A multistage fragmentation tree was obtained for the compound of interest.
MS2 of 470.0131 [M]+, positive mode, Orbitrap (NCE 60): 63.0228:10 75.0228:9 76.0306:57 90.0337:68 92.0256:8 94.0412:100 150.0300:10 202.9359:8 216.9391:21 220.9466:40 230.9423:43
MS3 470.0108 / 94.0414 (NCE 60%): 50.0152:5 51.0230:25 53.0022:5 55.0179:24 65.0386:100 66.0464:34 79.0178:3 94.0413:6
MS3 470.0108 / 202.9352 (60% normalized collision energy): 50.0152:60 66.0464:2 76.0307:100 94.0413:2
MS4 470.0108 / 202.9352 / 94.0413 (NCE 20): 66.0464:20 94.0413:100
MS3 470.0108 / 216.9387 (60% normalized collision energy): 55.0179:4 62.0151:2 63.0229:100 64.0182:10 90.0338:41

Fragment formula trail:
C19H13IN5O2+, minus C13H9N5O2 gives C6H4I+
Q: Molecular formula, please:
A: C19H13IN5O2+
Q: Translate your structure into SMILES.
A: O=[N+]([O-])c1ccc(-[n+]2nc(-c3ccccc3)nn2-c2ccc(I)cc2)cc1
Q: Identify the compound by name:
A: Iodonitrotetrazolium
